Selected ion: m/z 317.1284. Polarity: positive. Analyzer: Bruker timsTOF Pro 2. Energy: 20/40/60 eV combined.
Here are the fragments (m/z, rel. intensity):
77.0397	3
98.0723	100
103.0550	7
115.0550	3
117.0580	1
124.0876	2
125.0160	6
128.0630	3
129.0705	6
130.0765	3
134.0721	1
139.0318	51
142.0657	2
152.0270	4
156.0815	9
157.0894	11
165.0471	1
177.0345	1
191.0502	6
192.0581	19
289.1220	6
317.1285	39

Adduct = [M+H]+
Formula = C15H17ClN6
Smiles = Cc1nc(C)n(Cc2cn(Cc3ccc(Cl)c(C)c3)nn2)n1
Name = 1-({1-[(4-chloro-3-methylphenyl)methyl]-1H-1,2,3-triazol-4-yl}methyl)-3,5-dimethyl-1H-1,2,4-triazole
